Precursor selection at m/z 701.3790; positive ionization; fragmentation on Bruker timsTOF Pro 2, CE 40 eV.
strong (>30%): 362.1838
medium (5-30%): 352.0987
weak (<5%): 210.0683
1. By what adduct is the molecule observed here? [2M+Na]+
2. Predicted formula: C20H25N3O2
3. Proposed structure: CCn1ccnc1C1OCCC1NC(=O)C1(Cc2ccccc2)CC1
